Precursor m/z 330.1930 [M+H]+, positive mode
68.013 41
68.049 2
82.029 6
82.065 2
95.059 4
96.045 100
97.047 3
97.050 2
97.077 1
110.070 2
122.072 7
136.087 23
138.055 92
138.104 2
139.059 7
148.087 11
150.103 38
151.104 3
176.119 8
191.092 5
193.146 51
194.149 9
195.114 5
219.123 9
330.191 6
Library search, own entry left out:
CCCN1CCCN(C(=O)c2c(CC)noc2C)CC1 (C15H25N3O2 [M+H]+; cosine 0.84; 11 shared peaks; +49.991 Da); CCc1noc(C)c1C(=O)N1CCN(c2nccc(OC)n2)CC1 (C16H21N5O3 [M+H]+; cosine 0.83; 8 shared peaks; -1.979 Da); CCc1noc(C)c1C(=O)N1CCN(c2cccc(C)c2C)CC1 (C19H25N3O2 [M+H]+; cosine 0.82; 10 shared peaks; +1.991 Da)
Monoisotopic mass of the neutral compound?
329.1852
What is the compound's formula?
C17H23N5O2
Which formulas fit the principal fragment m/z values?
219.123 C11H15N4O+, 193.146 C10H17N4+, 150.103 C8H12N3+, 148.087 C8H10N3+, 138.055 C7H8NO2+, 136.087 C7H10N3+, 96.045 C5H6NO+, 68.013 C3H2NO+
Elucidated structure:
CCc1noc(C)c1C(=O)N1CCCN(c2ccc(C)nn2)CC1
Instrument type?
Bruker timsTOF Pro 2
CE:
40 eV
CCS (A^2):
172.7
